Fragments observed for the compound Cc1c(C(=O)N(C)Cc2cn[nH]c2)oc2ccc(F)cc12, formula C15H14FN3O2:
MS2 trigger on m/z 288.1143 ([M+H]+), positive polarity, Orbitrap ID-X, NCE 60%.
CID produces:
[81.044, 100]; [177.035, 69]; [54.034, 19]; [121.045, 18]; [58.029, 10]; [149.040, 5]; [129.045, 5]; [133.045, 4]; [119.049, 3]; [91.054, 3]; [123.060, 3]
